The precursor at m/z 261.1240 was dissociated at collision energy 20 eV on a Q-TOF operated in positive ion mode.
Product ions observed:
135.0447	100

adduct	[M+H]+
formula	C14H16N2O3
fragments	135.0447 C8H7O2+
diagnostic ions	135.0447 = methylenedioxybenzyl or methoxybenzoyl
rdbe	8
smiles	COc1ccc(C(=O)N(C)Cc2cc(C)on2)cc1
